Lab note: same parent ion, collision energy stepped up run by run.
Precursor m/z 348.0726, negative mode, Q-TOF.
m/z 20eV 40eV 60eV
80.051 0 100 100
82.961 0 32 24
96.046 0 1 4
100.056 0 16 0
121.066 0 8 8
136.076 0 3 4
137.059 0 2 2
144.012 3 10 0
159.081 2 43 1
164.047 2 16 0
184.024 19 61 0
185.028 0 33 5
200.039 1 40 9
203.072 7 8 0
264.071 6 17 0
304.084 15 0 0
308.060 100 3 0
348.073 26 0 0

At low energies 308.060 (C14H14NO5S-) dominates the spectrum; 80.051 (C5H6N-) does so at high energies.
adduct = [M-H]-
fragments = 308.060 C14H14NO5S-, 304.084 C13H16F2NO3S-, 200.039 C8H10NO3S-, 185.028 C8H9O3S-, 100.056 C5H7FN-, 80.051 C5H6N-
formula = C14H17F2NO5S
smiles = COCc1cc(C(=O)O)cc(S(=O)(=O)NC2(C)CC(F)(F)C2)c1
name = 3-[(3,3-difluoro-1-methylcyclobutyl)sulfamoyl]-5-(methoxymethyl)benzoic acid
